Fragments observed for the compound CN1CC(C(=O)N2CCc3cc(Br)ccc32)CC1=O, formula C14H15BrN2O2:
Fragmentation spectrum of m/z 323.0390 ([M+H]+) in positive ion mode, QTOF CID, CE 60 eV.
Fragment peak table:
MZ:70.0653 | abundance:0.157 | id:C4H8N+; MZ:90.0433 | abundance:0.042; MZ:98.0596 | abundance:0.528 | id:C5H8NO+; MZ:117.0578 | abundance:0.400 | id:C8H7N+; MZ:118.0659 | abundance:0.466 | id:C8H8N+; MZ:119.0731 | abundance:1.000 | id:C8H9N+; MZ:130.0657 | abundance:0.073 | id:C9H8N+; MZ:131.0727 | abundance:0.039 | id:C9H9N+; MZ:144.0818 | abundance:0.061 | id:C10H10N+; MZ:145.0529 | abundance:0.302 | id:C9H7NO+; MZ:146.0617 | abundance:0.032 | id:C9H8NO+; MZ:172.0764 | abundance:0.052 | id:C11H10NO+; MZ:173.0846 | abundance:0.057 | id:C11H11NO+; MZ:197.9914 | abundance:0.076 | id:C8H9BrN+; MZ:199.9904 | abundance:0.125; MZ:225.9729 | abundance:0.026
CCS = 171.1
